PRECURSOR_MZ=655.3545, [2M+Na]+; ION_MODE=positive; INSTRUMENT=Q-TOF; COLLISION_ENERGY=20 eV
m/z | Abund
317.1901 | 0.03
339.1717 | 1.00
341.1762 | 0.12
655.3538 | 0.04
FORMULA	C15H28N2O3S
RDBE	3
